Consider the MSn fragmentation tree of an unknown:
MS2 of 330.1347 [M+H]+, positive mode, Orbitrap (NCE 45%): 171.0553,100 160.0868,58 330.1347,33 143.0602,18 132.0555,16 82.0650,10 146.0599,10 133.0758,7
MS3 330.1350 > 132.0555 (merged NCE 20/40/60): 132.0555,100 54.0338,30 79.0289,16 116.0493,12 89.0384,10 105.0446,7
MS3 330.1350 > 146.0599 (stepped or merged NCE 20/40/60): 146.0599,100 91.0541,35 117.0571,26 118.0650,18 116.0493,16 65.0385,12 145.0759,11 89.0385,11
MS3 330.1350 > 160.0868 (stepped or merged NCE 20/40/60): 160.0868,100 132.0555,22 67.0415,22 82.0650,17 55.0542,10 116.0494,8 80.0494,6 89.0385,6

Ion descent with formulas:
C19H16N5O+ -(C12H10N2O)-> C7H6N3+
C19H16N5O+ -(C10H6N2O)-> C9H10N3+
{"formula": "C19H15N5O", "smiles": "O=C(Nc1cccc2ncccc12)c1ccc2nc(C3CC3)cn2n1"}
